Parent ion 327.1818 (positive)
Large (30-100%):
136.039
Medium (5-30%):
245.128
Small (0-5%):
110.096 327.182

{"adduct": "[M+H]+", "neutral_mass": "326.1743", "candidate_formulas": "C18H22N4O2 (+0.8 ppm), C11H22N10S (-1.3 ppm), C15H26ClF3N2 (+2.6 ppm); 17 CHNOPSFCl formulas within 5 ppm", "formula": "C18H22N4O2", "fragments": "245.128 C14H17N2O2+, 136.039 C7H6NO2+", "rdbe": "10", "smiles": "COc1ncccc1C(=O)N1C2CCC1CC(n1cc(C)cn1)C2", "instrument": "Orbitrap ID-X", "collision_energy": "NCE 30%"}
